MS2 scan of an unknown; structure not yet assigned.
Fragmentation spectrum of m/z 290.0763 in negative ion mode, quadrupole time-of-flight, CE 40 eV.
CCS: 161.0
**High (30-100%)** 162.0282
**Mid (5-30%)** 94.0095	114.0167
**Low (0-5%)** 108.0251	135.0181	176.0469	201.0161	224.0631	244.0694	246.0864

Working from [M-H]-: M = 290.0763 + 1.0073 = 291.0836 Da.
Elemental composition C11H12F3N3O3 (+1.7 ppm, RDBE 6), picked from 36 formulas within 10 ppm.
Going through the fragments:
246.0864 C10H11F3N3O-, loss of carbon dioxide (CO2)
244.0694 C10H9F3N3O-, loss of formic acid (or H2O + CO) (CH2O2)
224.0631 C10H8F2N3O-, loss of CH3FO2
176.0469 C8H6N3O2-, loss of C3H5F3O
162.0282 C5H3F3N3-, loss of C6H8O3
What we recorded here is 3-hydroxy-1-[6-(trifluoromethyl)pyridazin-3-yl]piperidine-3-carboxylic acid, with formula C11H12F3N3O3 and SMILES O=C(O)C1(O)CCCN(c2ccc(C(F)(F)F)nn2)C1.
